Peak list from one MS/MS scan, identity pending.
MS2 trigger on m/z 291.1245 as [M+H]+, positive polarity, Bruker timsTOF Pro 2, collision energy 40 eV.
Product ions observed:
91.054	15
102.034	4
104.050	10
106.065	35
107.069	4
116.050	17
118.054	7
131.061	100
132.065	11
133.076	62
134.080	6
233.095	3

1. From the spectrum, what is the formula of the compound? C17H14N4O
2. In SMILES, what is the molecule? Cc1ccccc1-c1noc(CNc2cccc(C#N)c2)n1
